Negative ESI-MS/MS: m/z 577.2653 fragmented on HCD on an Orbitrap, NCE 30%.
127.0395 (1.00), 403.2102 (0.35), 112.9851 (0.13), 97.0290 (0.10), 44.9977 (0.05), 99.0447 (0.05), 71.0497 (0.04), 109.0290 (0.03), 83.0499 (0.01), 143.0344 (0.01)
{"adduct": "[M+HCOO]-", "candidate_formulas": "C23H38F6N4OS (+0.1 ppm), C29H40O9 (-0.3 ppm), C22H40N6O7S (-1.5 ppm), C26H40N6O2S2 (+3.2 ppm), C23H42ClN6O4P (-4.3 ppm); 141 CHNOPSFCl formulas within 5 ppm", "formula": "C29H40O9", "fragments": "127.0395 C6H7O3-, 99.0447 C5H7O2-, 97.0290 C5H5O2-, 71.0497 C4H7O-, 44.9977 CHO2-", "smiles": "O=C1C=C(C2CCC3(O)C4CCC5CC6OC7OC(C)CC(O)C7(O)OC6CC5(C=O)C4CCC23C)CO1", "main_family": "Apocynaceae"}
